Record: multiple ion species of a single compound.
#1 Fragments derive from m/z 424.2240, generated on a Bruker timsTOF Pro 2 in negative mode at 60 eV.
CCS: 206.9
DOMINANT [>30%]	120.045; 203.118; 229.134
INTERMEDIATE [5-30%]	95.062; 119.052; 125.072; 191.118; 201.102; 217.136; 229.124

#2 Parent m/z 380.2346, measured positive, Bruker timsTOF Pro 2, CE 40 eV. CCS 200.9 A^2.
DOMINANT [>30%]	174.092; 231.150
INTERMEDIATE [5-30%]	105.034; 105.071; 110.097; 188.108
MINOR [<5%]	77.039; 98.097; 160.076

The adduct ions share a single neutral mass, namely 379.2258 from 424.2240 as [M+HCOO]-; 379.2273 from 380.2346 as [M+H]+.
formula	C23H29N3O2
fragments	from the [M+H]+ precursor, 231.150 C14H19N2O+; 188.108 C12H14NO+; 174.092 C11H12NO+; 105.071 C8H9+; 105.034 C7H5O+
smiles	CC(NC(=O)C(C)N1CCC(NC(=O)c2ccccc2)CC1)c1ccccc1
